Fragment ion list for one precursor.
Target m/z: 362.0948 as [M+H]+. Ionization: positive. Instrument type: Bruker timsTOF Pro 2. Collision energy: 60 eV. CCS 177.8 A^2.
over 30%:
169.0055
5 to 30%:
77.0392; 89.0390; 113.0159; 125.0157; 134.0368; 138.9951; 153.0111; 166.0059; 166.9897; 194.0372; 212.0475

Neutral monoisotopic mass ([M+H]+): 362.0948 - 1.0073 = 361.0875 Da
Elemental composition C14H20ClN3O4S (+3.4 ppm, RDBE 6), picked from 114 formulas within 10 ppm.
Taking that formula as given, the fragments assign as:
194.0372 C10H9ClNO+, loss of C4H12N2O3S
169.0055 C8H6ClO2+, loss of C6H15N3O2S
166.9897 C8H4ClO2+, loss of C6H17N3O2S
125.0157 C7H6Cl+, loss of C7H15N3O4S; chlorobenzyl
77.0392 C6H5+, loss of C8H16ClN3O4S; phenyl
The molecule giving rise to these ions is CN(C)S(=O)(=O)N1CCN(Cc2c(Cl)cccc2C(=O)O)CC1 (C14H20ClN3O4S).
